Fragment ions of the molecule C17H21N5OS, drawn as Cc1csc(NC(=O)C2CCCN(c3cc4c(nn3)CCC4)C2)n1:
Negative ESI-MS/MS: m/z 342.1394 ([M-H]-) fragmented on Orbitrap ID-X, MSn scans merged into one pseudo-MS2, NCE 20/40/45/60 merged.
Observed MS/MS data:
peak_list <- data.frame(mz_values = c(41.014, 65.014, 66.035, 97.994, 113.018, 133.077, 134.072, 150.067, 158.072, 160.088, 270.136, 342.139),
  intensity_values = c(48, 6, 7, 10, 51, 5, 5, 4, 8, 65, 43, 100),
  annotation = c(NA, NA, "C4H4N-", "C3H2N2S-", "C4H5N2S-", "C8H9N2-", "C7H8N3-", NA, "C9H8N3-", "C9H10N3-", NA, "C17H20N5OS-"))
